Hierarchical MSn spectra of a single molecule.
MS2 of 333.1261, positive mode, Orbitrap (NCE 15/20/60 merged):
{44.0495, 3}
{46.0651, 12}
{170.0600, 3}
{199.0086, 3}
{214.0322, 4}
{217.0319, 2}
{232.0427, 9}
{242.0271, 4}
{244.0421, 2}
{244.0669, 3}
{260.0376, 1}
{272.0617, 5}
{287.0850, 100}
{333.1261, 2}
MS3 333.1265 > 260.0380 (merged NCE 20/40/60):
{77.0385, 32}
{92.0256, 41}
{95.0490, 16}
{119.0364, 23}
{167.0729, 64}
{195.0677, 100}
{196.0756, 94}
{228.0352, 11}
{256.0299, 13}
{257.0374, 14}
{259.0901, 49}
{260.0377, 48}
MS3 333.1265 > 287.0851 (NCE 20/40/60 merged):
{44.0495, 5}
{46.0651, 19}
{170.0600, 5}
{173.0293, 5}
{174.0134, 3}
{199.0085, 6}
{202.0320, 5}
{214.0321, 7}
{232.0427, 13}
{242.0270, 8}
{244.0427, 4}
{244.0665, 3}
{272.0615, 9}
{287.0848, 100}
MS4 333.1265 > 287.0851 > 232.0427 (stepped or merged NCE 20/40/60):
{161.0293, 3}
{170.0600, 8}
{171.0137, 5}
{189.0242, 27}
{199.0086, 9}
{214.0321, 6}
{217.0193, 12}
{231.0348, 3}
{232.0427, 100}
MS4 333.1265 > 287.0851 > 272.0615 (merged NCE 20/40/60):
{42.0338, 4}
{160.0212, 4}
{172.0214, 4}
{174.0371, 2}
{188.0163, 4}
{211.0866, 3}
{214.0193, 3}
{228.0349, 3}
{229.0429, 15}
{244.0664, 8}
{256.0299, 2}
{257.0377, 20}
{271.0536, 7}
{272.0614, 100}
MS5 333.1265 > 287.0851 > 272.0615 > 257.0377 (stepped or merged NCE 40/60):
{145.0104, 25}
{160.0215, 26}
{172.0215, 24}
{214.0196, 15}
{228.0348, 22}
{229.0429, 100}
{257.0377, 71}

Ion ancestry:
C17H21N2O3S+ -(C4H11N)-> C13H10NO3S+
C17H21N2O3S+ -(C2H6O)-> C15H15N2O2S+ -(C3H5N)-> C12H10NO2S+
C17H21N2O3S+ -(C2H6O)-> C15H15N2O2S+ -(CH3)-> C14H12N2O2S+ -(CH3)-> C13H9N2O2S+
By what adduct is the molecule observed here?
[M+H]+
Which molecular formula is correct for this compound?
C17H20N2O3S
Can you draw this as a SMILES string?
CCOC(=O)c1c(-c2ccc(OC)cc2)csc1N=CN(C)C
